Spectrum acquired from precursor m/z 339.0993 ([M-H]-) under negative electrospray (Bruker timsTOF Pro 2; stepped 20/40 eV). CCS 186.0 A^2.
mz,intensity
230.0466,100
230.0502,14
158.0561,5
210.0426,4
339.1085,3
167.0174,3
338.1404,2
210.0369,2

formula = C16H18F2N2O2S
smiles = c1cc(C(C)NC(=O)CSCc2c(C)noc2C)cc(F)c1F
name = N-[1-(3,4-difluorophenyl)ethyl]-2-{[(3,5-dimethyl-1,2-oxazol-4-yl)methyl]sulfanyl}acetamide
